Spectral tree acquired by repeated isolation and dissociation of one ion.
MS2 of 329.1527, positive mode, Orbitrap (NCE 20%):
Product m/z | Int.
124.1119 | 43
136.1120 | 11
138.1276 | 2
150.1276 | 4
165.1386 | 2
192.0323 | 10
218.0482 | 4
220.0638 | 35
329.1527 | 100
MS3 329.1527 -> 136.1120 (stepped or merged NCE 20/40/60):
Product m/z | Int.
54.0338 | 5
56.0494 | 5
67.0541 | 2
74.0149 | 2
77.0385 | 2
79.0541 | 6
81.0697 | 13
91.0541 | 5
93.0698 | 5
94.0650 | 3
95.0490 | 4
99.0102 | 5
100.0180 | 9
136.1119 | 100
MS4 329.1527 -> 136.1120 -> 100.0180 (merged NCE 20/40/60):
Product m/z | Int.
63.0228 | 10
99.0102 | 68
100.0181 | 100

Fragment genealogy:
C18H22ClN4+ -(C9H8ClN3)-> C9H14N+ -(C2H12)-> C7H2N+
Determine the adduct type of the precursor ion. [M+H]+
Empirical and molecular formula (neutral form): C18H21ClN4
Output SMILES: Clc1ccc2nc(N3CC(N4CC5CCCC5C4)C3)cnc2c1
